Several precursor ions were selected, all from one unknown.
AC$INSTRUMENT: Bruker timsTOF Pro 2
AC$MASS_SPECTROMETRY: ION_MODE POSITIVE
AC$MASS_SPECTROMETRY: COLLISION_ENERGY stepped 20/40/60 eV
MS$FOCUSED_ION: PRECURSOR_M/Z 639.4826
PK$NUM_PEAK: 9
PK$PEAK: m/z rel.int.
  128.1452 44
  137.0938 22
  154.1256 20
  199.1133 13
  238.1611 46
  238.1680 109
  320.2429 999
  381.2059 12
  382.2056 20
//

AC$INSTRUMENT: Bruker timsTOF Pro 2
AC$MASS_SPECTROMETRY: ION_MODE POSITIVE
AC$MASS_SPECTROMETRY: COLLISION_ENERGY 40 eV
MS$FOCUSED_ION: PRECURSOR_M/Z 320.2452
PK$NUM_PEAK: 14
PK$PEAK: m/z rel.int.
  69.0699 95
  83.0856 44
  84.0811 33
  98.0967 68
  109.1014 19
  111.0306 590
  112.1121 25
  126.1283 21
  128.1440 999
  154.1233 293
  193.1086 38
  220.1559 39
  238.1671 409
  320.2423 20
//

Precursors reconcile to 319.2377 from 639.4826 as [2M+H]+; 319.2379 from 320.2452 as [M+H]+.
Molecular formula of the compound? C17H29N5O. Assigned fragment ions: from the [M+H]+ precursor, 238.1671 C11H20N5O+; 154.1233 C9H16NO+; 128.1440 C8H18N+; 111.0306 C3H3N4O+; 69.0699 C5H9+. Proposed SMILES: CCC1CCCN(C(=O)Nc2ncn(C3CCCCC3)n2)CC1.
